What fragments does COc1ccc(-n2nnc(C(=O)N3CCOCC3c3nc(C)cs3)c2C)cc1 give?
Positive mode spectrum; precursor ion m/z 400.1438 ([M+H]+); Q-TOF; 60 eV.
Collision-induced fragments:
77.040:15 90.047:8 100.022:6 107.050:8 117.058:58 122.061:8 144.075:6 145.053:100 147.069:26 148.076:34 159.061:6 160.076:44 172.064:8 173.048:82 188.071:41 244.067:11
